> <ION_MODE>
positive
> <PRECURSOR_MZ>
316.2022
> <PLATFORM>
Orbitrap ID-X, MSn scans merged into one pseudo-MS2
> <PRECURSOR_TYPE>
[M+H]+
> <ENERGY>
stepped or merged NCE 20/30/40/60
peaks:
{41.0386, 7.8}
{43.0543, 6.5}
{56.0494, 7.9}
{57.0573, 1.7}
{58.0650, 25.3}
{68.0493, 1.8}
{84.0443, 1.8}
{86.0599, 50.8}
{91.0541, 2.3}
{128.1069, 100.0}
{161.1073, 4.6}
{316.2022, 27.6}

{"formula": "C18H25N3O2", "smiles": "CC(C)c1ccc(-c2noc(C3CN(C(C)C)CCO3)n2)cc1"}
